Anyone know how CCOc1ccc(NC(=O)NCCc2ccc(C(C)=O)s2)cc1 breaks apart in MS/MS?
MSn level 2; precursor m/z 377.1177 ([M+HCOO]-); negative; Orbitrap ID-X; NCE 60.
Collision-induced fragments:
peaks = {
    44.998: 100,
    41.998: (26, "CNO-"),
    107.038: (6, "C6H5NO-"),
    139.022: (3, "C7H7OS-")
}
